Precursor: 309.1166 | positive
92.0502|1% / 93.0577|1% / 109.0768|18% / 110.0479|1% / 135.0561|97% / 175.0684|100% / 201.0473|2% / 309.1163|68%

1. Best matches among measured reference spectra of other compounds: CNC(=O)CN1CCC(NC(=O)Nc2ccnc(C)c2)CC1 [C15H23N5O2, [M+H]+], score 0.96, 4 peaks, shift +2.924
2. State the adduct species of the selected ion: [M+H]+
3. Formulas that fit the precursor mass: C14H14F2N4O2 (+2.7 ppm), C11H18ClF5N2 (+4.7 ppm), C8H17ClN8O3 (-6.1 ppm); 44 CHNOPSFCl formulas within 10 ppm
4. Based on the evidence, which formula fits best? C14H14F2N4O2
5. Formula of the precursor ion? C14H15F2N4O2+
6. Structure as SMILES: O=C(NCc1ccncc1)Nc1cccc(OCC(F)F)n1
7. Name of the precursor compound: 3-[6-(2,2-difluoroethoxy)pyridin-2-yl]-1-[(pyridin-4-yl)methyl]urea
8. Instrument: Bruker timsTOF Pro 2
9. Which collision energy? 20 eV
10. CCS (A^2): 171.3
